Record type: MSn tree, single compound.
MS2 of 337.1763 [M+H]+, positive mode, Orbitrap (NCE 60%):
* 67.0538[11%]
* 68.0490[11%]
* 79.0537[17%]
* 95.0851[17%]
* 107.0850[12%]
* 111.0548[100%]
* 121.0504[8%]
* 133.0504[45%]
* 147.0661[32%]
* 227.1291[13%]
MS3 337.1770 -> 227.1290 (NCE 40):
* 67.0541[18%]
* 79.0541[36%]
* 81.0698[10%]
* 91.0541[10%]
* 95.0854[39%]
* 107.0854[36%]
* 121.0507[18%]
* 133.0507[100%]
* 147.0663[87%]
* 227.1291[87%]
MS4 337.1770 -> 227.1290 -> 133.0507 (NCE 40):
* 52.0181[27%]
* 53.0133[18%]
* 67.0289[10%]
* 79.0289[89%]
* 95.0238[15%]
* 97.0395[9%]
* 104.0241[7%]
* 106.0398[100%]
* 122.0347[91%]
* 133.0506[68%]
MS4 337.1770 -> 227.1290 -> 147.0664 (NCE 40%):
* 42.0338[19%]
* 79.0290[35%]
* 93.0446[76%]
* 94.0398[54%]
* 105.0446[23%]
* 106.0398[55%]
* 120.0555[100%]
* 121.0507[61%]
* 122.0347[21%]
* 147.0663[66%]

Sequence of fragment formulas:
C18H21N6O+ -(C5H6N2O)-> C13H15N4+ -(C7H10)-> C6H5N4+
C18H21N6O+ -(C5H6N2O)-> C13H15N4+ -(C6H8)-> C7H7N4+
FORMULA	C18H20N6O
SMILES	Cc1ccnc(OCC23CCCC2CN(c2nccc(C#N)n2)C3)n1
